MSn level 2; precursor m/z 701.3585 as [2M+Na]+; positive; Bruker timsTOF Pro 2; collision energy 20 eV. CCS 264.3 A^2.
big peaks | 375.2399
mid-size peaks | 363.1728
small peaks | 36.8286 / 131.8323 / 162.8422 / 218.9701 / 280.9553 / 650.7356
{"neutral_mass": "339.1859", "formula": "C19H22FN5"}
